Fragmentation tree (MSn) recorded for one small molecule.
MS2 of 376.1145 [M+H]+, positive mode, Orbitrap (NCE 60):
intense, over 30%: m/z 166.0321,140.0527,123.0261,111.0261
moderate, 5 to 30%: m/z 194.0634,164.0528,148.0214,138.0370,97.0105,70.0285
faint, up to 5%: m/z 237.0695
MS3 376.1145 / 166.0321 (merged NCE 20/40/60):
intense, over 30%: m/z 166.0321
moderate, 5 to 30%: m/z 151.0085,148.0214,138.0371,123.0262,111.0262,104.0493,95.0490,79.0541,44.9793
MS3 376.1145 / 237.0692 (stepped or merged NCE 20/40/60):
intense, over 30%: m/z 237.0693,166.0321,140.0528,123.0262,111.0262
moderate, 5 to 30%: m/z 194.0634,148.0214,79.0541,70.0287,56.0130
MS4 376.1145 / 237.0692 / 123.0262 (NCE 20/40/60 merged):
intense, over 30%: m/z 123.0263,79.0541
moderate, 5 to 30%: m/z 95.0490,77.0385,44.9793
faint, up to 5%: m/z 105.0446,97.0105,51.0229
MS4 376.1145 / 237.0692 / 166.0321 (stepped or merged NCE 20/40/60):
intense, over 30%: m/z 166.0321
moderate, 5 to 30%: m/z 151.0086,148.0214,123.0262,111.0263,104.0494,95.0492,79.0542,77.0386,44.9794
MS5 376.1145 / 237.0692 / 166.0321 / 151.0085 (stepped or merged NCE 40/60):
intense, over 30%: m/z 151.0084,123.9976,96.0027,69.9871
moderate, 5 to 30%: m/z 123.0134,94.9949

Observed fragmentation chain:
C18H22N3O2S2+, minus C10H14N2OS gives C8H8NOS+
C18H22N3O2S2+, minus C7H9NS gives C11H13N2O2S+, minus C4H6N2O2 gives C7H7S+
C18H22N3O2S2+, minus C7H9NS gives C11H13N2O2S+, minus C3H5NO gives C8H8NOS+, minus CH3 gives C7H5NOS+
FORMULA: C18H21N3O2S2
SMILES: N(CCC(=O)N1CCc2sccc2C1)C(=O)N1CCc2sccc2C1
